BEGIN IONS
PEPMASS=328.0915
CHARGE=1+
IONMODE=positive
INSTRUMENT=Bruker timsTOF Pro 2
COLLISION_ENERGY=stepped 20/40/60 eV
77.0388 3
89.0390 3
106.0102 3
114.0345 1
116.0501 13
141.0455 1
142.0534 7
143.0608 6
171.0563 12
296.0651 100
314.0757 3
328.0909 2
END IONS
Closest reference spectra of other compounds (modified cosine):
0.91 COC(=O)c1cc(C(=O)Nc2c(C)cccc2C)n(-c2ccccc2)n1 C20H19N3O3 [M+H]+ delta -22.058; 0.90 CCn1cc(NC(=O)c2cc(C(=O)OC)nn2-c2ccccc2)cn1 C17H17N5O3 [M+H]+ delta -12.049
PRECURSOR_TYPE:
[M+H]+
Possible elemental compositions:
C13H17ClF3NO3 (-2.1 ppm), C14H12F3N3O3 (+3.5 ppm), C17H17N3S2 (-6.6 ppm), C9H10F5N7O (-7.6 ppm), C9H15F2N5O4S (+9.0 ppm); 69 CHNOPSFCl formulas within 10 ppm
What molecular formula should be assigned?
C14H12F3N3O3
Which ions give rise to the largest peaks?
296.0651 C13H9F3N3O2+, 143.0608 C9H7N2+
Which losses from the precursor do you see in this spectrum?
CH4O (methanol) to 296.0651
Any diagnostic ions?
77.0388 = phenyl
Elucidated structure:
COC(=O)c1cc(C(=O)NCC(F)(F)F)n(-c2ccccc2)n1
